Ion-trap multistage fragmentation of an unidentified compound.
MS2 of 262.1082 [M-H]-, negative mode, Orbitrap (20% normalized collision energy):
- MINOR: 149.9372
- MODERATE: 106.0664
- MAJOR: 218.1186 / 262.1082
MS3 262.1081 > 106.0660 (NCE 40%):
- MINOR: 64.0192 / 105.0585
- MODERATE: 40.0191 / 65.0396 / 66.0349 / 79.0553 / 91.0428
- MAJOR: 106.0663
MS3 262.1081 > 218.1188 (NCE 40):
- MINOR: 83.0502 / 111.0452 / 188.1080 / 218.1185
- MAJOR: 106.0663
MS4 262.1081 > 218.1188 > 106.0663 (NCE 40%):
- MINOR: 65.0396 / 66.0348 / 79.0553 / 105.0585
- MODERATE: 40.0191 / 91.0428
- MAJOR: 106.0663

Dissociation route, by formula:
C14H16NO4- -(C7H8O4)-> C7H8N-
C14H16NO4- -(CO2)-> C13H16NO2- -(C6H8O2)-> C7H8N-
formula: C14H17NO4
smiles: Cc1cc(NC(=O)C2CCOCC2)ccc1C(=O)O
